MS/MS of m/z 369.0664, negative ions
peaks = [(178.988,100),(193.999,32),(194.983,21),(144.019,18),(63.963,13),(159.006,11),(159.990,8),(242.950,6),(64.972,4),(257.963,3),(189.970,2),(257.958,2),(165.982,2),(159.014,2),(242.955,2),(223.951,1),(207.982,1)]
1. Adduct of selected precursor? [M-H]-
2. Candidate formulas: C11H21F3O6S2 (+1.4 ppm), C14H18ClF3N2O2S (+1.9 ppm), C12H9F3N8O3 (-3.5 ppm), C15H11FN8OS (-6.4 ppm), C12H22Cl2F2O6 (-6.7 ppm); 162 CHNOPSFCl formulas within 10 ppm
3. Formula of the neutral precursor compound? C14H18ClF3N2O2S
4. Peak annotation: 242.950 C7H3ClF3O2S-, 178.988 C7H3ClF3-, 159.990 C7H3ClF2-, 144.019 C7H3F3-, 63.963 O2S-
5. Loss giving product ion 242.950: C7H14N2
6. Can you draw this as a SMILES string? CCN1CCCC(NS(=O)(=O)c2ccc(Cl)c(C(F)(F)F)c2)C1
7. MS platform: Bruker timsTOF Pro 2
8. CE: 60 eV
9. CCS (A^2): 178.4
